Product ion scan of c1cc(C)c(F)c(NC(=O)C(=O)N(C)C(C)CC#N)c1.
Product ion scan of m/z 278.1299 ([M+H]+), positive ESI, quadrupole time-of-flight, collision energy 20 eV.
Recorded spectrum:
68.050 = 30 C4H6N+; 99.091 = 3 C5H11N2+;
125.071 = 100 C6H9N2O+; 136.057 = 4 C8H7FN+;
152.052 = 7 C8H7FNO+; 211.089 = 2 C10H12FN2O2+;
237.103 = 9 C12H14FN2O2+
